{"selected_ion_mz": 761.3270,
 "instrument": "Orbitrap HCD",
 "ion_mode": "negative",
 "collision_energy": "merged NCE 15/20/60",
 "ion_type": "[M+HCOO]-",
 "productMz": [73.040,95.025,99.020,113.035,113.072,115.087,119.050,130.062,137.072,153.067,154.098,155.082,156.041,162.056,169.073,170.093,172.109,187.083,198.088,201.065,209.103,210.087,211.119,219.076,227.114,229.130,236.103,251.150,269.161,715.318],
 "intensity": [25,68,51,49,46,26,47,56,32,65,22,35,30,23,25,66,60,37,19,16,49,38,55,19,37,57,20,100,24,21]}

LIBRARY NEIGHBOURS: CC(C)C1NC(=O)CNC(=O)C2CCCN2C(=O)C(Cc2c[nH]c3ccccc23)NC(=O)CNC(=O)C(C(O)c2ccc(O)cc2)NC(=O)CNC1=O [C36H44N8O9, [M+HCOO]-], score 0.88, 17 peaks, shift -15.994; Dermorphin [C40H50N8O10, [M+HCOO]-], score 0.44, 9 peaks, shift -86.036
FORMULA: C36H44N8O8
PRECURSOR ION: C37H45N8O10-
CLASS: Amino acids, peptides, and analogues
GROUPS: lactam, phenol, benzene ring, indole, pyrrolidine
SMILES: CC(C)C1NC(=O)CNC(=O)C2CCCN2C(=O)C(Cc2c[nH]c3ccccc23)NC(=O)CNC(=O)C(Cc2ccc(O)cc2)NC(=O)CNC1=O
NAME: Cyclo(glycyltryptophylprolylglycylvalylglycyltyrosyl)
